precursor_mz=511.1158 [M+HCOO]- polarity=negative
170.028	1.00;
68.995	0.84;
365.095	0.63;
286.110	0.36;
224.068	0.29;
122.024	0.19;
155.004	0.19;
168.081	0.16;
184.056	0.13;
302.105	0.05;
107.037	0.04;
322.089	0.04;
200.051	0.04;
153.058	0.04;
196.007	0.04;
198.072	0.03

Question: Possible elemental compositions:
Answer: C22H21F3N2O4S (+0.4 ppm), C17H33ClFO5PS2 (-0.8 ppm), C26H23ClO6 (-1.5 ppm), C23H22F3O5P (+4.1 ppm); 192 CHNOPSFCl formulas within 5 ppm
Question: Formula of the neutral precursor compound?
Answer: C22H21F3N2O4S
Question: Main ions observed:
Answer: 224.068 C12H9F3N-; 170.028 C7H8NO2S-; 68.995 CF3-
Question: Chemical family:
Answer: Benzenoids > Benzene and substituted derivatives > Anilides
Question: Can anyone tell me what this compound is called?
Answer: Esaxerenone
Question: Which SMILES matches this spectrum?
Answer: Cc1c(C(=O)Nc2ccc(S(C)(=O)=O)cc2)cn(CCO)c1-c1ccccc1C(F)(F)F
Question: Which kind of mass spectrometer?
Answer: Orbitrap ID-X
Question: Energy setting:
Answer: NCE 60
